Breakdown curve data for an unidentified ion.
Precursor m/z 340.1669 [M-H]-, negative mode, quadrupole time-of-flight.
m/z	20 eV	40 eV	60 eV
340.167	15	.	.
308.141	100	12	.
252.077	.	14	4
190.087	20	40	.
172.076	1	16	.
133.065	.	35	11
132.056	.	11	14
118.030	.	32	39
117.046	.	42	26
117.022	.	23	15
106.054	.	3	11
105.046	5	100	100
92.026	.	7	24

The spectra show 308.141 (C18H18N3O2-) as the strongest signal at low energy, with 105.046 (C6H5N2-) taking its place at high energy.
Q: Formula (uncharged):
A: C19H23N3O3
Q: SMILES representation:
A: COC1CC(c2ncc[nH]2)N(C(=O)c2ccc(OC3CCC3)cc2)C1
